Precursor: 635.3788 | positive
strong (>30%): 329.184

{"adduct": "[2M+Na]+", "neutral_mass": "306.1943", "formula": "C17H26N2O3", "precursor_ion": "C34H52N4NaO6+", "instrument": "Bruker timsTOF Pro 2", "collision_energy": "40 eV", "ccs": "253.4"}
